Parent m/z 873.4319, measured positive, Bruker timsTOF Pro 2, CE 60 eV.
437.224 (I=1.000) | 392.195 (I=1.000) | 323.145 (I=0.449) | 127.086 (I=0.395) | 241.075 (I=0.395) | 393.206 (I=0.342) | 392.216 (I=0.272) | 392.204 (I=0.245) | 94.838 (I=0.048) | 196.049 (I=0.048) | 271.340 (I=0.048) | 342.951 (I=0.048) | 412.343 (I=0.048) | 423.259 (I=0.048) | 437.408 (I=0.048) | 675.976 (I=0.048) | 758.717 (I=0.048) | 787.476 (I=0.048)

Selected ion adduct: [2M+H]+
Anyone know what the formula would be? C21H32N4O4S
Formula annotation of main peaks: 127.086 C6H11N2O+
Best-matching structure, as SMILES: CC(C)CNS(=O)(=O)c1ccc(C(=O)N2CCC(N3CCCC3C(N)=O)CC2)cc1
Proposed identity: 1-(1-{4-[(2-methylpropyl)sulfamoyl]benzoyl}piperidin-4-yl)pyrrolidine-2-carboxamide
